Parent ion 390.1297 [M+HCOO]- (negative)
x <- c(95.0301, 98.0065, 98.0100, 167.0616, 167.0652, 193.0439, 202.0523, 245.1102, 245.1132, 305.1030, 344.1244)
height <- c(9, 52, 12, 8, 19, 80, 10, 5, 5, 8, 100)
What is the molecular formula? C18H20FN3OS. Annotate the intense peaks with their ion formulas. 344.1244 C18H19FN3OS-, 245.1102 C14H14FN2O-, 193.0439 C9H9N2OS-, 167.0652 C8H11N2S-, 98.0065 C4H4NS-, 95.0301 C6H4F-. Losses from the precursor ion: CH2O2 (formic acid from the adduct) to 344.1244. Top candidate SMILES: Cc1csc(C(NC(=O)NC2(c3cccc(F)c3)CC2)C2CC2)n1. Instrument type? Bruker timsTOF Pro 2. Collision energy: 20/40/60 eV combined. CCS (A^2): 195.9.
